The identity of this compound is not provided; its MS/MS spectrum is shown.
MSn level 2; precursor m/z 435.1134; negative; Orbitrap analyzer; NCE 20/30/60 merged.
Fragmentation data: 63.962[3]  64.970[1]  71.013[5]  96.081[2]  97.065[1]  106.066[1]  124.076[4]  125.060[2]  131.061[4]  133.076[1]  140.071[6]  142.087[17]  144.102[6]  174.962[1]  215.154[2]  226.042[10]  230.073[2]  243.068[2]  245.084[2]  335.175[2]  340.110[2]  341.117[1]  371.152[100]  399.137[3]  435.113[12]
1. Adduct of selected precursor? [M-H]-
2. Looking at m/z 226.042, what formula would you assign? C14H9ClN-
3. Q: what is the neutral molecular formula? C21H25ClN2O4S
4. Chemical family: Fatty acids and conjugates
5. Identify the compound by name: Tianeptine
6. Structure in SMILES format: CN1c2ccccc2C(NCCCCCCC(=O)O)c2ccc(Cl)cc2S1(=O)=O
